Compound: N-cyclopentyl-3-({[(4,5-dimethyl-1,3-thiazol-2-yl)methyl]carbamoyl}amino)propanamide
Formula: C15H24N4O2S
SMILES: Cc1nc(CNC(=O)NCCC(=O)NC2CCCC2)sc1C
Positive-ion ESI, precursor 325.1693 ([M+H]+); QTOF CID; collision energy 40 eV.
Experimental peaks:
strong (>30%): 126.038 [C6H8NS+]
medium (5-30%): 86.096 [C5H12N+] 140.108 [C8H14NO+] 157.134 [C8H17N2O+] 169.044 [C7H9N2OS+]
weak (<5%): 86.018 115.051 [C4H7N2O2+] 128.033 183.113 [C9H15N2O2+]
